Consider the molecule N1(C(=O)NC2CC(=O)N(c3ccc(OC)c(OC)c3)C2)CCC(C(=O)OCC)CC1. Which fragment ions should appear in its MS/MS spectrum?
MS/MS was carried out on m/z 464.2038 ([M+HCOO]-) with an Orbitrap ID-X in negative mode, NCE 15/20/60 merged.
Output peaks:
> 30 % at m/z 44.9976 418.1981.
5–30 % at m/z 41.9980 204.0530.
≤ 5 % at m/z 188.0344 189.0295 203.0579 218.0815.
